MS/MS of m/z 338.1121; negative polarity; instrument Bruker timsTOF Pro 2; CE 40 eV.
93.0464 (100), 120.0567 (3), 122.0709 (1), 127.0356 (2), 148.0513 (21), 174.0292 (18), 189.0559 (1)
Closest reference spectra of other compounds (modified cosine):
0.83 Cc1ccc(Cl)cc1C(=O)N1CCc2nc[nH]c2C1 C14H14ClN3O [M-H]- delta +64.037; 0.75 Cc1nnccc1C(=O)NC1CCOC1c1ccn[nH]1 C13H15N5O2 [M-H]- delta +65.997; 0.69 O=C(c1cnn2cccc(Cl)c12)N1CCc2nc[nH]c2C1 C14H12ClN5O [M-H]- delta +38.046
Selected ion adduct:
[M-H]-
How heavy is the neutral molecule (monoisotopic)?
339.1195
Formulas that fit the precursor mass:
C16H16F3N3O2 (-0.3 ppm), C13H17N5O6 (+4.4 ppm), C8H17F4N5O5 (+8.2 ppm), C11H22F4NO4P (-8.5 ppm); 62 CHNOPSFCl formulas within 10 ppm
Give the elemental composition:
C16H16F3N3O2
Annotate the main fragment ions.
148.0513 C7H6N3O-
Top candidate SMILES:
n1c[nH]c2c1CCN(C(=O)C(OC)c1ccccc1C(F)(F)F)C2
